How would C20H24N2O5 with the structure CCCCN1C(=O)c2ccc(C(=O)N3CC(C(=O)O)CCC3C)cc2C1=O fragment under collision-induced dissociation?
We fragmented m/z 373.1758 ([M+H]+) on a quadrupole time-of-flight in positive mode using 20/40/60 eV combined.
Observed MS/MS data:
75.023  8
81.070  2
98.097  13
103.018  40
126.092  16
132.045  3
146.024  3
147.031  3
159.032  8
160.040  14
173.047  3
174.021  6
188.035  3
202.087  10
230.082  100
327.171  6
355.166  8
373.177  38
CCS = 198.2
